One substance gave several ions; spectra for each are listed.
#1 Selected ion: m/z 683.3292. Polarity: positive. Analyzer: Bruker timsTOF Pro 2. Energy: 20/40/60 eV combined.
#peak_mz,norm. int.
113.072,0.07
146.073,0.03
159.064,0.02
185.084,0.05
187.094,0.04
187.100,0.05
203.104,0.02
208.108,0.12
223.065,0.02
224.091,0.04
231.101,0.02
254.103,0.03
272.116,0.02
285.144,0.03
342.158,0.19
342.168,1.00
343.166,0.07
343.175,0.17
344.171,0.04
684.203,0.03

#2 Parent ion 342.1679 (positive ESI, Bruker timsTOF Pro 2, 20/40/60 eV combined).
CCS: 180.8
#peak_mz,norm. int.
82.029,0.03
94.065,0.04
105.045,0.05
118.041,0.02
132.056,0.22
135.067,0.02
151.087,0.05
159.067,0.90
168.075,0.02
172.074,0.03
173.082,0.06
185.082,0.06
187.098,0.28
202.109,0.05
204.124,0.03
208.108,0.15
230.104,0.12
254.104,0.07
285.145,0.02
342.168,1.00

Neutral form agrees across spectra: 341.1610 from 683.3292 as [2M+H]+, 341.1606 from 342.1679 as [M+H]+.
Determine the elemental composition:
C16H19N7O2
Exercise: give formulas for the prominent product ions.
from the [2M+H]+ precursor, 342.168 C16H20N7O2+; 208.108 C10H14N3O2+; 185.084 C10H9N4+; 113.072 C5H9N2O+
What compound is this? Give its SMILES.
Cn1c(N2CCC(Nc3nccn4nccc34)C2)cc(=O)n(C)c1=O
